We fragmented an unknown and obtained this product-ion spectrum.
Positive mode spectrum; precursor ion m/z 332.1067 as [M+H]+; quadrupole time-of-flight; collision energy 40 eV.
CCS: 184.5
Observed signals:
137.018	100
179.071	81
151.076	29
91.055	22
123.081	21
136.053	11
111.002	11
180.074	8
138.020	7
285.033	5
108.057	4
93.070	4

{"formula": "C16H17N3O3S", "smiles": "COc1cc(C(=O)NCc2cn3ccsc3n2)cc(OC)c1C", "name": "N-({imidazo[2,1-b][1,3]thiazol-6-yl}methyl)-3,5-dimethoxy-4-methylbenzamide"}
